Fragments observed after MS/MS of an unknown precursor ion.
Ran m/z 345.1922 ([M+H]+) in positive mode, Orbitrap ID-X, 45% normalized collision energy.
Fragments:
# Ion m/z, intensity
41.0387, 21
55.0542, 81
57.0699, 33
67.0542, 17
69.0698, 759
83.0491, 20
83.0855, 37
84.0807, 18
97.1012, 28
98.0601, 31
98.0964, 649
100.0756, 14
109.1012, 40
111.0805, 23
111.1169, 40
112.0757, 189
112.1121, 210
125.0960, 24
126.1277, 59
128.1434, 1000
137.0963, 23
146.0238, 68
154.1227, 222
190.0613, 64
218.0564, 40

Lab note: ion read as [M+H]+, so M = 345.1922 - 1.0073 = 344.1849 Da.
For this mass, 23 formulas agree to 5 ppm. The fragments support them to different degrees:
C9H26FN8O3P -0.1 ppm, 98%
C18H24N4O3 +0.2 ppm, 100%
C11H24N10OS -1.8 ppm, 96%
C13H27F3N4OS -2.5 ppm, 96%
C13H25ClN8O +2.7 ppm, 99%
C18H24N4O3 was retained as the molecular formula: +0.2 ppm, RDBE 9, best fragment agreement.
So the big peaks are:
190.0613 C9H8N3O2+, loss of C9H17NO
154.1227 C9H16NO+, loss of C9H9N3O2
146.0238 C8H4NO2+, loss of C10H21N3O
128.1434 C8H18N+, loss of C10H7N3O3
112.1121 C7H14N+, loss of C11H11N3O3
112.0757 C6H10NO+, loss of C12H15N3O2
98.0964 C6H12N+, loss of C12H13N3O3
69.0698 C5H9+, loss of C13H16N4O3
55.0542 C4H7+, loss of C14H18N4O3
Likely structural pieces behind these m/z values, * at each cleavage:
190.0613 *Nc1ccc(C2=NNC(=O)CO2)cc1
154.1227 *C(=O)N1CCC(C)C(C)(C)C1
128.1434 *N1CCC(C)C(C)(C)C1
69.0698 *C(C)C(*)(C)C
Compound: CC1CCN(C(=O)Nc2ccc(C3=NNC(=O)CO3)cc2)CC1(C)C; Formula: C18H24N4O3
This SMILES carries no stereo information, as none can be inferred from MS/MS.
